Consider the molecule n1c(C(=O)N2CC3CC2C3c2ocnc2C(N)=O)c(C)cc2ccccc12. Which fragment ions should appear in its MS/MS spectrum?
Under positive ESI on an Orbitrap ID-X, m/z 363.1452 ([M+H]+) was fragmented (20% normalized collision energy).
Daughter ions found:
moderate, 5-30%	151.050 [C7H7N2O2+],177.066 [C9H9N2O2+],178.050,199.087 [C12H11N2O+]
intense, >30%	160.076,188.071,363.145 [C20H19N4O3+]
